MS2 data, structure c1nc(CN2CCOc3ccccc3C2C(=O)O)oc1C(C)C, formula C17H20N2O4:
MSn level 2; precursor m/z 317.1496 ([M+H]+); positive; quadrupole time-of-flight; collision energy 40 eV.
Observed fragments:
strong (>30%): 124.077 148.077 178.087
medium (5-30%): 79.055 80.050 81.058 82.066 94.066 96.081 133.029 206.082 271.145
weak (<5%): 77.039 97.065 131.050 160.077
CCS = 174.7
